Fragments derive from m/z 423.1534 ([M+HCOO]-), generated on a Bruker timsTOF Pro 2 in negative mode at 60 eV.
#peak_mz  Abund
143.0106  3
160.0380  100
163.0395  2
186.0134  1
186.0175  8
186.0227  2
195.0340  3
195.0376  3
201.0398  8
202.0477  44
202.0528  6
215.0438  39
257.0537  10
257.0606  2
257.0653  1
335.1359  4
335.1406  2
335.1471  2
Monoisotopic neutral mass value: 378.1555
Determine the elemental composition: C20H21F3N2O2
Can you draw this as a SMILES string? CC(=O)Nc1cc(C(=O)NCC(C)(C)c2ccccc2)cc(C(F)(F)F)c1
Name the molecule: 3-acetamido-N-(2-methyl-2-phenylpropyl)-5-(trifluoromethyl)benzamide
